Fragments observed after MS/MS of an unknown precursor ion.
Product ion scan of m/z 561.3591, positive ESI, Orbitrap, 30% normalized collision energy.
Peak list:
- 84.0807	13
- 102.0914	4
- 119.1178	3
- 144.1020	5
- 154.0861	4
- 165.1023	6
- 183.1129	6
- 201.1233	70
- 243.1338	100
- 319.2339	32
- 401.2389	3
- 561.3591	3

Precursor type [M+H]+; M(neutral) = 561.3591 - 1.0073 = 560.3518 Da.
5 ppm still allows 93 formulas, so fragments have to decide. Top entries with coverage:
C26H49FN6O4S -0.3 ppm, 100%
C27H53N4O4PS -1.2 ppm, 100%
C29H48N6O3S +1.7 ppm, 100%
C25H48N6O8 -2.7 ppm, 100%
Result: C25H48N6O8 (-2.7 ppm, RDBE 5). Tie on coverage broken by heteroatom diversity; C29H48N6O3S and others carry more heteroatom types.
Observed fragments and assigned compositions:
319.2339 C14H31N4O4+, loss of C11H18N2O4
243.1338 C11H19N2O4+, loss of C14H30N4O4
201.1233 C9H17N2O3+, loss of C16H32N4O5
183.1129 C9H15N2O2+, loss of C16H34N4O6
165.1023 C9H13N2O+, loss of C16H36N4O7
154.0861 C8H12NO2+, loss of C17H37N5O6
144.1020 C7H14NO2+, loss of C18H35N5O6
102.0914 C5H12NO+, loss of C20H37N5O7
84.0807 C5H10N+, loss of C20H39N5O8
Fragment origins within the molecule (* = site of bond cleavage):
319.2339 *N(O)CCCCCNC(=O)CCC(=O)N(O)CCCCCN
243.1338 *C(=O)CCC(=O)NCCCCCN(O)C(C)=O
144.1020 *CCCCCN(O)C(C)=O
84.0807 *CCCCCN
Biosynthetic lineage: Fatty acids; Fatty amides; N-acyl amines
Identification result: deferoxamine (C25H48N6O8) with SMILES CC(=O)N(O)CCCCCNC(=O)CCC(=O)N(O)CCCCCNC(=O)CCC(=O)N(O)CCCCCN.
